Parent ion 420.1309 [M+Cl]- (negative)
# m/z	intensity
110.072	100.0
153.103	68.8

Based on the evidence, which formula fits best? C18H22F3N3O3. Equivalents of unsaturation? 8. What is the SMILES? FC(F)(F)Oc1ccc(CCNC(=O)N2CCCC2C(=O)NC2CC2)cc1. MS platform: Orbitrap ID-X. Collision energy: NCE 60.
